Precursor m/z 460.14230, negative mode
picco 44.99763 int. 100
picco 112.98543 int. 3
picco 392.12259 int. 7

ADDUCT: [M+HCOO]-
FORMULA: C17H26ClN5O3S
GROUPS: amide, sulfonamide, piperidine, pyrimidine, aryl chloride
SMILES: CN(c1ncc(Cl)cn1)C1CCN(C(=O)C2CCN(S(C)(=O)=O)CC2)CC1
INSTRUMENT: Orbitrap ID-X
COLLISION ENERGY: NCE 20%
